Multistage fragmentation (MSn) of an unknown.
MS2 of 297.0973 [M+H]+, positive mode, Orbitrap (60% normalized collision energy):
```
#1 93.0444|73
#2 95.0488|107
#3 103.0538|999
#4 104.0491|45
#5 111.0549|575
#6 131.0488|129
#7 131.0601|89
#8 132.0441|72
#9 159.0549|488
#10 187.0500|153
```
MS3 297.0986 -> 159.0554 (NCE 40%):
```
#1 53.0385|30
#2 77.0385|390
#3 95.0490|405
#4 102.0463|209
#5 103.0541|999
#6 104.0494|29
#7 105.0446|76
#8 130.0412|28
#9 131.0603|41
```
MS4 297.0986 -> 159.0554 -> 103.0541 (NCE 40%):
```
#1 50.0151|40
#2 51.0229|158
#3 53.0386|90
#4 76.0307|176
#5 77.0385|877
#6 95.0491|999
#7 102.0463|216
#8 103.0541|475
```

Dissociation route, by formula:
C15H13N4O3+ -(C6H6N2O2)-> C9H7N2O+ -(CN2O)-> C8H7+
1. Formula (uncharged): C15H12N4O3
2. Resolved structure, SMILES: O=C(Cc1n[nH]c(=O)c2ccccc12)Nc1ccc[nH]c1=O
